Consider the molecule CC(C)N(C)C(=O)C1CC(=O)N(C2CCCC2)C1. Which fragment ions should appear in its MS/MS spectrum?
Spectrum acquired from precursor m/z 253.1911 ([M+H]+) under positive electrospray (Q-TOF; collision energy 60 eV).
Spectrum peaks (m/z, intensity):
big peaks, over 30%: [84.0448 / 86.0609 / 98.0976 / 114.0553]
mid-size peaks, 5 to 30%: [65.0385 / 67.0549 / 69.0723 / 83.0133 / 96.0453 / 98.0588]
small peaks, up to 5%: [138.0930]
Collision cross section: 162.5
